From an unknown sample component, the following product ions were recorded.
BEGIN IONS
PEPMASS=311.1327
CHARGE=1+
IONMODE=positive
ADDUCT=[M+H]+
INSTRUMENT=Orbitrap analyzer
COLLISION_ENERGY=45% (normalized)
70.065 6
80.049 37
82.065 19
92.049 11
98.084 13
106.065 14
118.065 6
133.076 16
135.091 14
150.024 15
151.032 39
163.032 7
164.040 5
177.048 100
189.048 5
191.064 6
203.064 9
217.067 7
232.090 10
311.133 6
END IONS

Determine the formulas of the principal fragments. 177.048 C9H9N2S+; 151.032 C7H7N2S+; 133.076 C8H9N2+; 82.065 C5H8N+; 80.049 C5H6N+. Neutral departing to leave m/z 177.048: C8H10N2. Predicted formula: C17H18N4S. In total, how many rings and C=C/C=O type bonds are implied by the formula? 11. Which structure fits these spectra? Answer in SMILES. c1ccc2c(N3CCN(Cc4ccncc4)CC3)nsc2c1. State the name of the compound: 3-{4-[(pyridin-4-yl)methyl]piperazin-1-yl}-1,2-benzothiazole.
